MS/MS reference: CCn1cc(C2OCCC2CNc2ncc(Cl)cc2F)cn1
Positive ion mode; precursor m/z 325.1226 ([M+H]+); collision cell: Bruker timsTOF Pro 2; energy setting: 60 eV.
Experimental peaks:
high, above 30% of base peak: 159.0126 [C6H5ClFN2+], 129.9860 [C5H2ClFN+], 94.0656 [C6H8N+], 121.0766, 81.0451 [C4H5N2+], 111.9953 [C5H3ClN+], 109.0766 [C6H9N2+]. mid, 5-30%: 107.0609 [C6H7N2+], 135.0923, 167.1187 [C9H15N2O+].
